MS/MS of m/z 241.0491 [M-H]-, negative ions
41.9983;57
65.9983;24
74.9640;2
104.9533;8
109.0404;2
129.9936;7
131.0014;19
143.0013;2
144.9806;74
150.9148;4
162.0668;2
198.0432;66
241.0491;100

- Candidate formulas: C7H7FN6O3 (0.0 ppm), C8H19O2PS2 (-0.1 ppm), C5H9F3N6S (+0.9 ppm), C9H11ClN4O2 (-2.8 ppm); 14 CHNOPSFCl formulas within 5 ppm
- Deduce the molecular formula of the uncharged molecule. C9H11ClN4O2
- Which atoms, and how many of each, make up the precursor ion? C9H10ClN4O2-
- Formula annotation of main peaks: 198.0432 C8H9ClN3O-; 144.9806 C4H2ClN2O2-; 131.0014 C4H4ClN2O-; 129.9936 C4H3ClN2O-
- Which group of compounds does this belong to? Organoheterocyclic compounds > Diazines > Pyrimidines and pyrimidine derivatives
- Translate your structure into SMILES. N=C1CCCN1Cc1nc(O)nc(O)c1Cl
- Record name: Tipiracil
- Which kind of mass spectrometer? Orbitrap ID-X, MSn scans merged into one pseudo-MS2
- Collision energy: merged NCE 20/30/40/60
